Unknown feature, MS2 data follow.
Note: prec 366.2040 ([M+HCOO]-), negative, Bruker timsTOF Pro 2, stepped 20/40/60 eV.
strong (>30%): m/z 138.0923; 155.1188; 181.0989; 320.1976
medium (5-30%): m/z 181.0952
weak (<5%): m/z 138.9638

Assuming [M+HCOO]-, subtracting the adduct gives 366.2040 - 44.9982 = 321.2058 Da for the neutral.
Mass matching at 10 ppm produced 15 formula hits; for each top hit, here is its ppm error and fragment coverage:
C17H27N3O3 +1.7 ppm, 100%
C14H28FN3O4 -1.8 ppm, 100%
C15H24FN7 -6.0 ppm, 100%
Same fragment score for C17H27N3O3 and C15H24FN7; reported formula C17H27N3O3 (error +1.7 ppm, RDBE 6).
Fragment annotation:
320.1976 C17H26N3O3-, loss of formic acid from the adduct (CH2O2)
181.0989 C9H13N2O2-, loss of C9H15NO3
155.1188 C8H15N2O-, loss of C10H13NO4
138.0923 C8H12NO-, loss of C10H16N2O4
Fragment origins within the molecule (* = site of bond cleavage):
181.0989 *NC(=O)NC(C)c1cc(C)oc1C
155.1188 *NCCC(=O)NC1CCCC1
138.0923 *NC(C)c1cc(C)oc1C
Top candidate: N-cyclopentyl-3-({[1-(2,5-dimethylfuran-3-yl)ethyl]carbamoyl}amino)propanamide, C17H27N3O3, SMILES Cc1cc(C(C)NC(=O)NCCC(=O)NC2CCCC2)c(C)o1
